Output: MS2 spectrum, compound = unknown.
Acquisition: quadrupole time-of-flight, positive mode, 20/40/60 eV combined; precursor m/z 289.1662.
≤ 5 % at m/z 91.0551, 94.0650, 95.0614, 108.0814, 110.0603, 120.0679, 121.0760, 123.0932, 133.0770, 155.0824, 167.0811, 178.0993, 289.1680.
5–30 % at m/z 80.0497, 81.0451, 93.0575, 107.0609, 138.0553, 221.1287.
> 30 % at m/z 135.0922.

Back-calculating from [M+H]+, 289.1662 - 1.0073 yields a neutral mass of 288.1589 Da.
Mass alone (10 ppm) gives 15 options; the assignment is C15H20N4O2, error +1.0 ppm, RDBE 8.
Assign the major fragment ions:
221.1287 C12H17N2O2+, loss of C3H4N2
138.0553 C7H8NO2+, loss of C8H13N3
135.0922 C8H11N2+, loss of C7H10N2O2
81.0451 C4H5N2+, loss of C11H16N2O2
80.0497 C5H6N+, loss of C10H15N3O2
Portions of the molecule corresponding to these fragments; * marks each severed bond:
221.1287 *C1CCCCN1C(=O)c1cc(C(C)C)on1
138.0553 *C(=O)c1cc(C(C)C)on1
135.0922 *CCCCC(*)c1cn[nH]c1
81.0451 *C(*)c1cn[nH]c1
We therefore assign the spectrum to CC(C)c1cc(C(=O)N2CCCCC2c2cn[nH]c2)no1, a compound of formula C15H20N4O2.
